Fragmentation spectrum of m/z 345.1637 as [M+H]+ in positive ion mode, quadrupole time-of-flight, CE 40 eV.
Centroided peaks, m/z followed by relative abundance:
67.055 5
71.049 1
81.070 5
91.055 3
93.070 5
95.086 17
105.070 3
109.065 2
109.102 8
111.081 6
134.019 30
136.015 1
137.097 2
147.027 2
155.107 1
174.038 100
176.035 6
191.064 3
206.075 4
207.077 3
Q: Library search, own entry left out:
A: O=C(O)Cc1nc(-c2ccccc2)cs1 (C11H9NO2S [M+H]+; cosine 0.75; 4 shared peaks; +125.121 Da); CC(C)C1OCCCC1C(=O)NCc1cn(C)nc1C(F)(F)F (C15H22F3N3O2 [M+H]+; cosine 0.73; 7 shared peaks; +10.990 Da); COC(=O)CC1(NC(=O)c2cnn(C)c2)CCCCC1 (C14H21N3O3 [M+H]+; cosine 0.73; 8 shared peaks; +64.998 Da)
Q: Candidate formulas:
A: C19H24N2O2S (+1.7 ppm), C16H22F6O (-3.1 ppm), C24H21FO (-3.5 ppm), C13H26F2N2O4S (-5.0 ppm), C16H20N6O3 (-9.5 ppm); 63 CHNOPSFCl formulas within 10 ppm
Q: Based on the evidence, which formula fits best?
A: C19H24N2O2S
Q: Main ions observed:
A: 174.038 C10H8NS+, 109.102 C8H13+, 95.086 C7H11+
Q: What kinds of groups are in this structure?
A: amide; benzene ring; thiazole
Q: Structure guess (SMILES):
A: CCC1CC(CC(=O)NCc2nc(-c3ccccc3)cs2)CCO1
